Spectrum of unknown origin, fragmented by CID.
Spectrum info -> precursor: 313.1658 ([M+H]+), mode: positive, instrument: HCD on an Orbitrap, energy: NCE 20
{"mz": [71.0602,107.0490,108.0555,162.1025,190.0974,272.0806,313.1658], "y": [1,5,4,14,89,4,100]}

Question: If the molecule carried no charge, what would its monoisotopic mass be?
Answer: 312.1586
Question: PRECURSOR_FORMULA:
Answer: C17H21N4O2+
Question: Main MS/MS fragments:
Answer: 190.0974 C10H12N3O+; 162.1025 C9H12N3+; 108.0555 C5H6N3+; 107.0490 C7H7O+
Question: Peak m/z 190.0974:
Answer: C10H12N3O+
Question: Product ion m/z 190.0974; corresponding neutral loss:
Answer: C7H9NO
Question: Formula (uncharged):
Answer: C17H20N4O2
Question: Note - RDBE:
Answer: 10
Question: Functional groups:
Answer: amide, phenol, benzene ring, piperidine
Question: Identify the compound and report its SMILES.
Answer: O=C(NCc1cccc(O)c1)C1CCN(c2cnccn2)CC1
